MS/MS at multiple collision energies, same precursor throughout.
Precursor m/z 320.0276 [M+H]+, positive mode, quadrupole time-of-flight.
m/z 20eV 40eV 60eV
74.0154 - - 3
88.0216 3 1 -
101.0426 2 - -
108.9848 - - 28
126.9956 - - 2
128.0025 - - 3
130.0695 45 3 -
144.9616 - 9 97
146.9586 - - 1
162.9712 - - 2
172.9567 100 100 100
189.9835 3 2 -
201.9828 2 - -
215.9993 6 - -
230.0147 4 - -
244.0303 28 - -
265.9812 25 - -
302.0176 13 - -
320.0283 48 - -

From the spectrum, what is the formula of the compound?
C13H15Cl2NO2S
Proposed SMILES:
CC1CCN(C(=O)c2ccc(Cl)cc2Cl)CCS1=O
